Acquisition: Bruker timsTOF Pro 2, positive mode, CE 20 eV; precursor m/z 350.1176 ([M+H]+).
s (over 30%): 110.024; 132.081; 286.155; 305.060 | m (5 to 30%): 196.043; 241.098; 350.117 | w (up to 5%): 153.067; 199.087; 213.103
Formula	C16H19N3O4S
Precursor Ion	C16H20N3O4S+
Groups	amide, sulfonamide, benzene ring
Smiles	Cc1ocnc1C(=O)N1CCCc2ccc(S(=O)(=O)N(C)C)cc21
